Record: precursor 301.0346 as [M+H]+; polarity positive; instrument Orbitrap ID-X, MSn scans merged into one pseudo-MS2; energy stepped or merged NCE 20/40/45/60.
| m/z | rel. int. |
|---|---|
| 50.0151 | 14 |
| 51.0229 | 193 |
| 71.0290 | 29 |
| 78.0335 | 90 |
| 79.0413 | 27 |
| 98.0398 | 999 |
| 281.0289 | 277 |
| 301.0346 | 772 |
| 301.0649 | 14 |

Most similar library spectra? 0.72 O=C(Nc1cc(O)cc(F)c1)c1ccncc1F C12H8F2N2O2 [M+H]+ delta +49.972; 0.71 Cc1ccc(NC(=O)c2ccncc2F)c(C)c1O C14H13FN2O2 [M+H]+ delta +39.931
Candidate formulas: C15H8O7 (+1.1 ppm), C13H8ClF3N2O (-1.3 ppm), C9H9FN6OS2 (+3.3 ppm), C14H3F3N4O (+4.8 ppm); 33 CHNOPSFCl formulas within 5 ppm
Q: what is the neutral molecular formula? C13H8ClF3N2O
Annotate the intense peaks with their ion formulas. 281.0289 C13H8ClF2N2O+; 78.0335 C5H4N+
Top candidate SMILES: FC(F)(F)c1ccc(Cl)cc1NC(=O)c1ccncc1
